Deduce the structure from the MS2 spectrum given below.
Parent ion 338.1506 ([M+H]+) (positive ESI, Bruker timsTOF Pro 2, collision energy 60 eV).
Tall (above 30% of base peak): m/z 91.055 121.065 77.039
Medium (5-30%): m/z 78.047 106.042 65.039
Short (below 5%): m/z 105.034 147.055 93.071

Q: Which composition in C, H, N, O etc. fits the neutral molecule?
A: C19H19N3O3
Q: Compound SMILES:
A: COc1ccc(-n2ccnc(NCc3cccc(OC)c3)c2=O)cc1
